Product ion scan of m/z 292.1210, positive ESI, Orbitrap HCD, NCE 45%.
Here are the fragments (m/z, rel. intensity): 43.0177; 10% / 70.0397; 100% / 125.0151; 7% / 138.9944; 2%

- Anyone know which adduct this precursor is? [M+H]+
- Give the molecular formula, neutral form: C15H18ClN3O
- Identify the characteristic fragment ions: 125.0151 = chlorobenzyl
- Write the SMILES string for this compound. CC(C)(C)C(O)C(=Cc1ccc(Cl)cc1)n1cncn1
- What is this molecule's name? Uniconazole
